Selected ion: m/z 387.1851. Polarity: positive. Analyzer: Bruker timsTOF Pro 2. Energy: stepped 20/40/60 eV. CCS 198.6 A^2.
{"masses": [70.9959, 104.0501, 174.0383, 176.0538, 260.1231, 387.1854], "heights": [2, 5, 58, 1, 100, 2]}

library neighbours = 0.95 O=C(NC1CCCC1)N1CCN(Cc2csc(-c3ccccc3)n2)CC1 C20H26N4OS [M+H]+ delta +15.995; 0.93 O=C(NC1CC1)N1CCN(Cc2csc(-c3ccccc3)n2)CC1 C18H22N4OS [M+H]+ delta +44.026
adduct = [M+H]+
neutral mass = 386.1776
candidate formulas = C20H26N4O2S (+0.5 ppm), C28H22N2 (-1.2 ppm), C15H26F4N4OS (+3.8 ppm), C13H23FN10OS (+4.5 ppm); 91 CHNOPSFCl formulas within 10 ppm
formula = C20H26N4O2S
fragments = 260.1231 C14H18N3S+, 174.0383 C10H8NS+
rdbe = 10
groups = tertiary amine, urea, benzene ring, piperazine, thiazole
smiles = C1CN(C(=O)NC2CCCOC2)CCN1Cc1csc(-c2ccccc2)n1
